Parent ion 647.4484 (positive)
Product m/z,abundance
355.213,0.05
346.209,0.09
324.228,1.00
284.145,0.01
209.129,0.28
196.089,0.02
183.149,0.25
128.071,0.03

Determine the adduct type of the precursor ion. [2M+H]+
MolecularFormula: C17H29N3O3
Major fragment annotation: 324.228 C17H30N3O3+; 209.129 C11H17N2O2+; 183.149 C10H19N2O+
Structural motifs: lactam; alcohol; urea; piperidine
Which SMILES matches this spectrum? O=C(NC1CCC(O)CC1)N1CCC(N2CCCCC2=O)CC1
Substance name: 2-oxo-N-[(1r,4r)-4-hydroxycyclohexyl]-[1,4'-bipiperidine]-1'-carboxamide
Which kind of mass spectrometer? Bruker timsTOF Pro 2
Which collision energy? 40 eV
Collision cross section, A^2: 254.0
